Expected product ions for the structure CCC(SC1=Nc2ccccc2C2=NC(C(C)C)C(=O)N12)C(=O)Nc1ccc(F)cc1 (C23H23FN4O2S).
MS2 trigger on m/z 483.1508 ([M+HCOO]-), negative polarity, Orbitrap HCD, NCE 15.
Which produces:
# m/z | rel_int | ion
210.039 | 0.05 | 
242.093 | 0.13 | 
258.070 | 0.20 | C13H12N3OS-
300.117 | 0.15 | C16H18N3OS-
335.131 | 1.00 | 
437.146 | 0.17 | C23H22FN4O2S-
